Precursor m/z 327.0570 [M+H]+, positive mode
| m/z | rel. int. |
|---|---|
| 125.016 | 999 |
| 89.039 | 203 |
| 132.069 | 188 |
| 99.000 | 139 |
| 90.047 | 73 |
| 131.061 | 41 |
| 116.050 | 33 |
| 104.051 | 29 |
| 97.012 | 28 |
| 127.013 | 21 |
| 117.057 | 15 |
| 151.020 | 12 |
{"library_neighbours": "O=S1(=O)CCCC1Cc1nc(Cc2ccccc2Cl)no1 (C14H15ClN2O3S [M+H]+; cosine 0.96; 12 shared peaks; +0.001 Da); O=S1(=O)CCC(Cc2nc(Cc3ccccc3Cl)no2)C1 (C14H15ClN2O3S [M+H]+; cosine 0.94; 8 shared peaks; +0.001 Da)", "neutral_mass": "326.0492", "formula": "C14H15ClN2O3S", "precursor_ion": "C14H16ClN2O3S+", "fragments": "132.069 C8H8N2+; 131.061 C8H7N2+; 125.016 C7H6Cl+; 90.047 C7H6+; 89.039 C7H5+", "smiles": "O=S1(=O)CCCC(c2nc(Cc3ccccc3Cl)no2)C1", "instrument": "Bruker timsTOF Pro 2", "collision_energy": "60 eV", "ccs": "166.9"}
